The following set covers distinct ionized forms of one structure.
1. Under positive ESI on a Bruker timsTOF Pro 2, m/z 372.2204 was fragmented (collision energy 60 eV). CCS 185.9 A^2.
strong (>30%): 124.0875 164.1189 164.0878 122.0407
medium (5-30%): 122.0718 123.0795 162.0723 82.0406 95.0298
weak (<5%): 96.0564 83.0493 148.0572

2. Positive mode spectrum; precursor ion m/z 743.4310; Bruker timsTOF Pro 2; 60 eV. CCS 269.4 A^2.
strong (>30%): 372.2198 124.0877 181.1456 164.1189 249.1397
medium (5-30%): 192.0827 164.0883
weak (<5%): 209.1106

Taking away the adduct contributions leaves 371.2131 from 372.2204 as [M+H]+; 371.2119 from 743.4310 as [2M+H]+.
formula: C20H26FN5O
fragments: from the [2M+H]+ precursor, 372.2198 C20H27FN5O+, 249.1397 C14H18FN2O+
name: 1-(2-fluorophenyl)-N-(2-{5H,6H,7H,8H-[1,2,4]triazolo[4,3-a]pyridin-3-yl}propan-2-yl)pyrrolidine-3-carboxamide
smiles: CC(C)(NC(=O)C1CCN(c2ccccc2F)C1)c1nnc2n1CCCC2
